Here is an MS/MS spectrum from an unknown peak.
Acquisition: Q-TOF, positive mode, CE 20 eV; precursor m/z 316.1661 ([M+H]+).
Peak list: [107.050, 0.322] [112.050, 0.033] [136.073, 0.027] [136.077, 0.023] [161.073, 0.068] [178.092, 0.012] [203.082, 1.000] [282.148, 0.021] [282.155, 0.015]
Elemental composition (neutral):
C17H21N3O3
Candidate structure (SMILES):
COc1ccccc1C(NC(=O)C1CCCC1)c1noc(C)n1
